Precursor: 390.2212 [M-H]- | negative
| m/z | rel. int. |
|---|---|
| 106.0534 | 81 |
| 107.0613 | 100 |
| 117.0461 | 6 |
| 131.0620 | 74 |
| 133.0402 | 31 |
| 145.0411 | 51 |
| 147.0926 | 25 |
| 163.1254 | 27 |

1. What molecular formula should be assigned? C21H33N3O2S
2. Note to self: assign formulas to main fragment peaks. 163.1254 C10H15N2-; 147.0926 C9H11N2-; 145.0411 C8H5N2O-; 133.0402 C7H5N2O-; 131.0620 C8H7N2-; 117.0461 C7H5N2-; 107.0613 C6H7N2-; 106.0534 C6H6N2-
3. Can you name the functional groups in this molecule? amide; aniline nitrogen; thioether; benzene ring
4. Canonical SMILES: CN(C(=O)CSCC(=O)Nc1ccccc1NC(C)(C)C)C1CCCCC1
5. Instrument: Bruker timsTOF Pro 2
6. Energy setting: 60 eV
7. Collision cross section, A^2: 193.7
